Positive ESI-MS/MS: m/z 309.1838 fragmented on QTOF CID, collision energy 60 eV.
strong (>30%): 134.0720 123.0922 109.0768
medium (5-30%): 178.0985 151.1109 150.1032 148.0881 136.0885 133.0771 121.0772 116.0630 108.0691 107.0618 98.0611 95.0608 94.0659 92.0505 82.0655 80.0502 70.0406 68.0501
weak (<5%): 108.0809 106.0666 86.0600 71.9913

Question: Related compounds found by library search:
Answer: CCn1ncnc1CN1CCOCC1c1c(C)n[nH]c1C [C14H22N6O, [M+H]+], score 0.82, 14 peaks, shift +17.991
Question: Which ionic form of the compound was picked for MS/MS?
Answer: [M+H]+
Question: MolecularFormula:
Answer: C14H21FN6O
Question: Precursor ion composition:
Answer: C14H22FN6O+
Question: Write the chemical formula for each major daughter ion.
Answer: 123.0922 C7H11N2+; 98.0611 C5H8NO+; 70.0406 C2H4N3+
Question: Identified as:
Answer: 3-(3,5-dimethyl-1H-pyrazol-4-yl)-4-{[1-(2-fluoroethyl)-1H-1,2,4-triazol-5-yl]methyl}morpholine
Question: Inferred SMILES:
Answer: Cc1n[nH]c(C)c1C1COCCN1Cc1ncnn1CCF
